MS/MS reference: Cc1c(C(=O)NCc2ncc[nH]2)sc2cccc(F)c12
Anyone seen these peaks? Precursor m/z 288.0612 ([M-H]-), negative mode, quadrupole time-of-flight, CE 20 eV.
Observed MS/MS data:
- High (over 30%): 208.024
- Mid (5 to 30%): 288.061 / 165.017
- Low (up to 5%): 122.035
